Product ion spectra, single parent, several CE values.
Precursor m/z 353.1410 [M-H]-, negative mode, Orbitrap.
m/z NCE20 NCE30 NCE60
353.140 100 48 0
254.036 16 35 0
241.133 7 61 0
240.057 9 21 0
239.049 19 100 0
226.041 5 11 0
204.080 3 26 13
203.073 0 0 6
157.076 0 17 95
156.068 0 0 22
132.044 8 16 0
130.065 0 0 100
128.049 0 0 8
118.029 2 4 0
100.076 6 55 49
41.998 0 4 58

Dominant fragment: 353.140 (C21H22ClN2O-) at low energy, 130.065 (C9H8N-) at high energy.
Fragments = 241.133 C15H17N2O-, 240.057 C15H11ClN-, 204.080 C15H10N-, 157.076 C10H9N2-, 156.068 C10H8N2-, 130.065 C9H8N-, 100.076 C5H10NO-, 41.998 CNO-
Formula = C21H23ClN2O
Class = Indoles
Smiles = CC(C)CC(=O)NCC(c1ccccc1Cl)c1c[nH]c2ccccc12
